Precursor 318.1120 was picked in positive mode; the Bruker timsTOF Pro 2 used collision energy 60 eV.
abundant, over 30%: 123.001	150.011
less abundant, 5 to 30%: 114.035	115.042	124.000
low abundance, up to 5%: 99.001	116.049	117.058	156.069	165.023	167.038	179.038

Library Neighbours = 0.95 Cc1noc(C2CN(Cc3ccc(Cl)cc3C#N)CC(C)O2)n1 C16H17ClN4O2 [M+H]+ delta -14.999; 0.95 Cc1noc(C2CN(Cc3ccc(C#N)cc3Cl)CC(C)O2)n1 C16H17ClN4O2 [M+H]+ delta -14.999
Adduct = [M+H]+
Formula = C15H16ClN5O
Fragments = 150.011 C8H5ClN+, 123.001 C7H4Cl+, 117.058 C8H7N+, 115.042 C8H5N+, 114.035 C8H4N+
Smiles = N#Cc1cc(Cl)ccc1CN1CCC(O)(Cn2ccnn2)C1
